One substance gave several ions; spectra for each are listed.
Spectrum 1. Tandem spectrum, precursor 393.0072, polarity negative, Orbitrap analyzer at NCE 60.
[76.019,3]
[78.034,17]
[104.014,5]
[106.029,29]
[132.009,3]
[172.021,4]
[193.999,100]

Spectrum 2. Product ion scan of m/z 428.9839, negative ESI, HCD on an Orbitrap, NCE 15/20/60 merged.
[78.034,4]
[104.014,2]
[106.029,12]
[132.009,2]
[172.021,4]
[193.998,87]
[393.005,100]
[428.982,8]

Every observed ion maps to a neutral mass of 394.0145 from 393.0072 as [M-H]-, 394.0145 from 428.9839 as [M+Cl]-.
Give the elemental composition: C15H8ClF5N2O3. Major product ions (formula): from the [M+Cl]- precursor, 393.005 C15H7ClF5N2O3-; 193.998 C7H4ClF3N-; 172.021 C7H4F2NO2-; 106.029 C6H4NO-; 78.034 C5H4N-. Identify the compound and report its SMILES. O=C(Nc1ccc2c(c1)OC(F)(F)O2)Nc1ccc(Cl)c(C(F)(F)F)c1.
